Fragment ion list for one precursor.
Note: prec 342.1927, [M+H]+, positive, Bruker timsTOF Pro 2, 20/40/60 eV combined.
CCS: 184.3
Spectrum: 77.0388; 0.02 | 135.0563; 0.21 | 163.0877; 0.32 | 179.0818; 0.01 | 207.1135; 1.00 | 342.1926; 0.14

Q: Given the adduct [M+H]+, what is the neutral mass? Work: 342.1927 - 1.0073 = 341.1854 Da.
Mass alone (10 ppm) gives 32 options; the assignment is C18H23N5O2, error +0.7 ppm, RDBE 10.
MS2 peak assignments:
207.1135 C11H15N2O2+, loss of C7H9N3
163.0877 C9H11N2O+, loss of C9H13N3O
135.0563 C7H7N2O+, loss of C11H17N3O
This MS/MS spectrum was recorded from CCn1nc(C(=O)N2CCc3ncncc3C2)c2c1C(C)OC(C)C2, which has the formula C18H23N5O2.
